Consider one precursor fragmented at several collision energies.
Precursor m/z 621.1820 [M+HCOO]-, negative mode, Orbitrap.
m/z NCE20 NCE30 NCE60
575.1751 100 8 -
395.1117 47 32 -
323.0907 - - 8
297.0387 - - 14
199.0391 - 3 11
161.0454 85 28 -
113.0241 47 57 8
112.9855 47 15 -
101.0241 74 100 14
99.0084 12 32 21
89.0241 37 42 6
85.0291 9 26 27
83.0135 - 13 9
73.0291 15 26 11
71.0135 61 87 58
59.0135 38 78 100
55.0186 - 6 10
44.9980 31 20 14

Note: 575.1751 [C28H31O13-] is the top peak at low CE, replaced by 59.0135 [C2H3O2-] once the energy is high.
Q: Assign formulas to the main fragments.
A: 575.1751 C28H31O13-; 395.1117 C22H19O7-; 297.0387 C16H9O6-; 199.0391 C12H7O3-; 161.0454 C6H9O5-; 113.0241 C5H5O3-; 101.0241 C4H5O3-; 99.0084 C4H3O3-
Q: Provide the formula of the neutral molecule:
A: C28H32O13
Q: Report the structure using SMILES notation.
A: COc1cc(C2c3cc4c(cc3C(OC3OC(CO)C(O)C(O)C3O)C3COC(=O)C23)OCO4)cc(OC)c1OC
Q: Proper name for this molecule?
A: Podophyllotoxin 4-O-glucoside
Q: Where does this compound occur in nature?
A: Sinopodophyllum hexandrum, Linum flavum and 2 more
